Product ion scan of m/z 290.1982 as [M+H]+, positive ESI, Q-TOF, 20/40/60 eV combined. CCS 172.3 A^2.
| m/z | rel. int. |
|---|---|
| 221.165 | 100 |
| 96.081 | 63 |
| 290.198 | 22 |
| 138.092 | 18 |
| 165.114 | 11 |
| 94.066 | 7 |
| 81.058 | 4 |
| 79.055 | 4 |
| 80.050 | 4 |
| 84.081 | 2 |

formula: C15H23N5O
smiles: CC(C)(C)c1cnc(CN2CCCC2Cn2cncn2)o1
